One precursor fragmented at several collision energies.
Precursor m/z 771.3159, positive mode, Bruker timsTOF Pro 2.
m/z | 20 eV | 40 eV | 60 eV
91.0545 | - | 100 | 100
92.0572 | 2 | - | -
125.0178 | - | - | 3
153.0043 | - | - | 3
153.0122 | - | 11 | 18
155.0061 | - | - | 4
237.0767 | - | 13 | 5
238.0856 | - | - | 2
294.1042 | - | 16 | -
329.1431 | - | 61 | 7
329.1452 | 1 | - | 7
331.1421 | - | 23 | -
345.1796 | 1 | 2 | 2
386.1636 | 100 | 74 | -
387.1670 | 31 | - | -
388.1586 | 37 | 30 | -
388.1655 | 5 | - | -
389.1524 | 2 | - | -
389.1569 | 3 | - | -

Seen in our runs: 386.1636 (C21H25ClN3O2+) tops the low-energy scan, 91.0545 (C7H7+) tops the high-energy scan.
Adduct	[2M+H]+
Fragments	386.1636 C21H25ClN3O2+, 91.0545 C7H7+
Formula	C21H24ClN3O2
Smiles	C(=O)(N(C)Cc1ccccc1)N1CCN(C(=O)c2cc(Cl)ccc2C)CC1
Name	N-benzyl-4-(5-chloro-2-methylbenzoyl)-N-methylpiperazine-1-carboxamide
